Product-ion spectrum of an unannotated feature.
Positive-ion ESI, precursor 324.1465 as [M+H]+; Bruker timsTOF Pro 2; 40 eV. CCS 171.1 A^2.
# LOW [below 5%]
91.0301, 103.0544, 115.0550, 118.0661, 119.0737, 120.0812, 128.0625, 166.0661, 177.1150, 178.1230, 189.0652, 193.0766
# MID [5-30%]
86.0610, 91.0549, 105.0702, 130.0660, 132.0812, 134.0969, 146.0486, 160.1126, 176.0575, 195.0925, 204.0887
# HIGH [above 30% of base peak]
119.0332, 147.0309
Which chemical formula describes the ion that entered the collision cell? C17H18N5O2+
m/z 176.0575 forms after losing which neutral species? C10H12O
Top-ranked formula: C17H17N5O2
List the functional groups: amide; benzene ring; pyridine
Annotated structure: O=C(c1ccc2[nH]nnc2n1)N1CCCOC(c2ccccc2)C1
